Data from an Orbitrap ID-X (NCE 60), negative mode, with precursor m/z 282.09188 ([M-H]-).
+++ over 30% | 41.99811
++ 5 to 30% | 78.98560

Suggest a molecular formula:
C12H17N3O3S
Annotated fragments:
78.98560 CH3O2S-; 41.99811 CNO-
Neutral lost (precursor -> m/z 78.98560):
C11H13N3O
Substructure-indicative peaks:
41.99811 = cyanate
Structure, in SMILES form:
CC(C)c1ccc(C(=O)N=C(N)N)cc1S(C)(=O)=O
Compound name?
N-carbamimidoyl-3-methylsulfonyl-4-propan-2-ylbenzamide
